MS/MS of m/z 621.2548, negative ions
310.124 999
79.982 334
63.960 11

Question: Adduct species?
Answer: [2M-H]-
Question: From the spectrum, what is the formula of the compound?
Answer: C14H21N3O3S
Question: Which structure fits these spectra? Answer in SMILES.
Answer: CC1CCCCN1C(=O)c1ccc(CNS(N)(=O)=O)cc1
Question: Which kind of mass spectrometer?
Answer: Bruker timsTOF Pro 2
Question: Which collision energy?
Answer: stepped 20/40/60 eV
Question: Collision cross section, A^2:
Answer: 239.1
